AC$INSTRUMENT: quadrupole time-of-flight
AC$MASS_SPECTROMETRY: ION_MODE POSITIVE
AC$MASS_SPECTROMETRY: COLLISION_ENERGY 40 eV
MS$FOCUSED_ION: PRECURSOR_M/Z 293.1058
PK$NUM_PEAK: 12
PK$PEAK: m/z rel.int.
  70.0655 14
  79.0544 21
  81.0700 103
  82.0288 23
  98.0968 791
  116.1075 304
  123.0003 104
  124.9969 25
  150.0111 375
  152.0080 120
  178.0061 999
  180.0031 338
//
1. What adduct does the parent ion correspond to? [M+H]+
2. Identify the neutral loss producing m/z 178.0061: C6H13NO
3. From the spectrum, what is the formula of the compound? C15H17ClN2O2
4. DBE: 8
5. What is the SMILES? C1C(O)CCC(C)N1C(=O)c1[nH]c2ccccc2c1Cl
